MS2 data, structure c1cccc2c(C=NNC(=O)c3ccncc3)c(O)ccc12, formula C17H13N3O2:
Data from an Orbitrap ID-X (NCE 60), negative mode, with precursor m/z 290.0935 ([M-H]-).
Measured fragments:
- ABUNDANT (over 30%): 41.998 [CNO-] 143.050 [C10H7O-] 168.045 [C11H6NO-]
- LESS ABUNDANT (5 to 30%): 121.041 [C6H5N2O-] 140.050 [C10H6N-] 167.061 [C11H7N2-]
- LOW ABUNDANCE (up to 5%): 103.030 [C6H3N2-] 170.061 [C11H8NO-]
